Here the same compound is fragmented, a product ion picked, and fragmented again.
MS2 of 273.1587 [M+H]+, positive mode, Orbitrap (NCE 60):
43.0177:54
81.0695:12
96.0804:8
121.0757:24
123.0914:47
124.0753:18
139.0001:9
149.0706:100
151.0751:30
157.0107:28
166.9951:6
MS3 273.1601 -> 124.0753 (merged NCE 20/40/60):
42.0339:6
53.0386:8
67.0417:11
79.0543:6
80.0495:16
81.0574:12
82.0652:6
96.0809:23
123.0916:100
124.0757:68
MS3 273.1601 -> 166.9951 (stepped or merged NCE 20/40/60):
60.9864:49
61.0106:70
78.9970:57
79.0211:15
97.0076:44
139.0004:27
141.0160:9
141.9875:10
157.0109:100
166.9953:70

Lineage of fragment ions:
C16H21N2O2+ -(C9H11NO)-> C7H10NO+
What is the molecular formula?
C16H20N2O2
Give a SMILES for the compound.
Cc1ccc(NC(=O)c2cc(C(C)C)oc2C)c(C)n1
